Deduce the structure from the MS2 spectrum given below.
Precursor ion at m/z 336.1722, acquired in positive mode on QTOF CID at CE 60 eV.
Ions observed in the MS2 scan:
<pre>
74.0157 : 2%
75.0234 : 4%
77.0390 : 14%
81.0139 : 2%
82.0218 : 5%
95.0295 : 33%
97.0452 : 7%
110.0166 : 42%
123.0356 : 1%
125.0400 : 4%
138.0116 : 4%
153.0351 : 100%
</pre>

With [M+H]+ as the ion type, we get M = 336.1722 - 1.0073 = 335.1649.
There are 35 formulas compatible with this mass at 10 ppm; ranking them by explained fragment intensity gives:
C10H22FN9OS -0.8 ppm, 100%
C17H22FN3O3 +1.2 ppm, 100%
C10H19F2N9O2 +5.8 ppm, 100%
C13H18FN9O +9.2 ppm, 100%
C17H22FN3O3 or C10H19F2N9O2? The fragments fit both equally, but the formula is C17H22FN3O3 (+1.2 ppm, RDBE 8).
Fragment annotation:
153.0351 C8H6FO2+, loss of C9H17N3O
97.0452 C6H6F+, loss of C11H17N3O3
95.0295 C6H4F+, loss of C11H19N3O3
82.0218 C5H3F+, loss of C12H20N3O3
77.0390 C6H5+, loss of C11H18FN3O3; phenyl
Which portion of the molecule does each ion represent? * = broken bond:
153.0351 *C(=O)c1ccc(OC)cc1F
97.0452 *c1ccc(*)c(F)c1
95.0295 *c1ccc(*)c(F)c1
Taken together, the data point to (3aR,7aS)-5-(2-fluoro-4-methoxybenzoyl)-1-(propan-2-yl)-octahydro-1H-imidazo[4,5-c]pyridin-2-one (C17H22FN3O3; COc1ccc(C(=O)N2CCC3C(C2)NC(=O)N3C(C)C)c(F)c1).
